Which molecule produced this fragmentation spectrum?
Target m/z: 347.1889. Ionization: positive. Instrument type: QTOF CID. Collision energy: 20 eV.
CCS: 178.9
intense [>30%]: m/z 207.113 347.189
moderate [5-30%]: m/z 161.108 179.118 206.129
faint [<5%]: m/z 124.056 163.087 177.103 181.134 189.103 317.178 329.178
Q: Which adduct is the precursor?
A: [M+H]+
Q: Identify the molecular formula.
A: C18H23FN4O2
Q: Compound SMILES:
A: CCn1cc(C(=O)NC(C)c2cncc(F)c2)c(C2CCOCC2)n1
